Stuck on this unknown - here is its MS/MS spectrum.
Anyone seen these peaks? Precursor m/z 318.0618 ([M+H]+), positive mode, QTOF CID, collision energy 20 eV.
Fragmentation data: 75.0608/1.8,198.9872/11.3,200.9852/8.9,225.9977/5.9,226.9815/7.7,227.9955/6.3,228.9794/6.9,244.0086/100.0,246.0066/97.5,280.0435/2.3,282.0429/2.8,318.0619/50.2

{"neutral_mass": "317.0539", "precursor_ion": "C12H18BrFN3O+", "fragments": "244.0086 C8H11BrN3O+; 226.9815 C8H8BrN2O+; 225.9977 C8H9BrN3+", "formula": "C12H17BrFN3O", "rdbe": "5", "groups": "amide; pyrimidine; aryl bromide", "smiles": "CC(C)c1ncc(Br)c(C(=O)NC(C)(C)CF)n1"}
